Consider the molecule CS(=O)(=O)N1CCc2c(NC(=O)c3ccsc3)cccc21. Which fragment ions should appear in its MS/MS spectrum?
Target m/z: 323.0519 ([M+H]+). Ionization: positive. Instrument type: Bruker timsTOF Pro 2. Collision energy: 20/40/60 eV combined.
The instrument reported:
mass,Relative intensity
82.9959,8
110.9908,100
116.0505,4
117.0575,4
131.0616,12
133.0769,5
134.0605,5
159.0560,5
225.0486,3
243.0592,52
244.0661,30
323.0522,63
